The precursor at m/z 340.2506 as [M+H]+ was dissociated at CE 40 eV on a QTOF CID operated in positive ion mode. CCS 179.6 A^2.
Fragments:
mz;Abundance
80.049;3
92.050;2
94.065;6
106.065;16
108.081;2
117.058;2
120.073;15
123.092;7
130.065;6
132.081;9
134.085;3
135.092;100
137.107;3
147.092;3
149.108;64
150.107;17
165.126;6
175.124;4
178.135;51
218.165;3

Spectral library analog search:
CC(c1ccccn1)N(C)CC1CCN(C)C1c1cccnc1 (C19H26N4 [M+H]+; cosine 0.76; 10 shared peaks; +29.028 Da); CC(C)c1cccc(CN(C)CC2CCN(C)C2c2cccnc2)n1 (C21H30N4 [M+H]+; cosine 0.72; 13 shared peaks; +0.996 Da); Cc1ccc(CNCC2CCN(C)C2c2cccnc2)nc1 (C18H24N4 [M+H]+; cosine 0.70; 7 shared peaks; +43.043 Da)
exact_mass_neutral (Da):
339.2423
Candidate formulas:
C20H29N5 (+3.0 ppm), C15H35FN3O2P (-5.2 ppm), C17H33N5S (-6.9 ppm); 12 CHNOPSFCl formulas within 10 ppm
So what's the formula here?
C20H29N5
From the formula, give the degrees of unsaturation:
9
Give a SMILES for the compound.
CN(Cc1ccnc(N(C)C)c1)CC1CCN(C)C1c1cccnc1
